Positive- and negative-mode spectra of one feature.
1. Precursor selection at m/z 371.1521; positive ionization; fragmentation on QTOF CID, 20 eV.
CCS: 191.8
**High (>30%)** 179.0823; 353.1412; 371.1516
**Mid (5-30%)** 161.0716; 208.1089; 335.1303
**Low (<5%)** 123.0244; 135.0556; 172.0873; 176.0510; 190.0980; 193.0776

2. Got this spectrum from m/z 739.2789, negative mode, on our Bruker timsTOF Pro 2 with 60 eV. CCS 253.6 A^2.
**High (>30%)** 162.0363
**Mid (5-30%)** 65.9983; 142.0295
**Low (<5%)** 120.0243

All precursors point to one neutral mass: 370.1448 from 371.1521 as [M+H]+; 370.1431 from 739.2789 as [2M-H]-.
{"formula": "C19H19FN4O3", "fragments": "from the [M+H]+ precursor, 353.1412 C19H18FN4O2+; 335.1303 C19H16FN4O+; 190.0980 C10H12N3O+", "smiles": "CC1Cc2c(C(=O)NCc3cc(-c4ccccc4F)on3)n[nH]c2C(C)O1"}
